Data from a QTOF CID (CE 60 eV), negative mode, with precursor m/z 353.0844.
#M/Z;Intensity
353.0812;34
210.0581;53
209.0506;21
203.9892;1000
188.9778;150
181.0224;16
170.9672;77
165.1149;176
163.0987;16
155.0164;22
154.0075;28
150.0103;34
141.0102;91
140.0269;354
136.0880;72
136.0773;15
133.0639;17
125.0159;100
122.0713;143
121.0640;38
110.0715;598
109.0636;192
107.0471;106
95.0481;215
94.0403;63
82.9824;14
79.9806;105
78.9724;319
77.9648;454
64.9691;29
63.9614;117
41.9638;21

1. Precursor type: [M-H]-
2. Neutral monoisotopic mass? 354.0917
3. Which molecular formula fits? C15H19ClN4O2S
4. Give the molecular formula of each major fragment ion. 203.9892 C7H7ClNO2S-, 110.0715 C5H8N3-, 77.9648 NO2S-
5. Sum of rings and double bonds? 8
6. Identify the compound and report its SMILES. CCc1nc2n(n1)CC(NS(=O)(=O)c1cccc(Cl)c1C)CC2
